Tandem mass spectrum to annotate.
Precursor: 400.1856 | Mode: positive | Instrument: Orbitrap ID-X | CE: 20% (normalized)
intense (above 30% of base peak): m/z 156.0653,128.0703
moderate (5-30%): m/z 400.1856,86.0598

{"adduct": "[M+H]+", "formula": "C19H24F3N3O3", "smiles": "CC(=O)N1CC(O)CC1C(=O)NC1CN(CC(F)(F)F)CC1c1ccccc1"}
